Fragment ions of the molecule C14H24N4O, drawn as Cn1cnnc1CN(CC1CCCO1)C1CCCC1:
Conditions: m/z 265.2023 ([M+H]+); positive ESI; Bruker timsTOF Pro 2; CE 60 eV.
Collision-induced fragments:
68.0501:9 70.0653:100 71.0494:8 79.0551:5 80.0505:32 81.0578:13 83.0491:35 84.0813:18 85.0651:16 86.0598:10 86.0974:8 94.0648:11 95.0880:3 96.0815:40 114.0919:34 182.1536:5
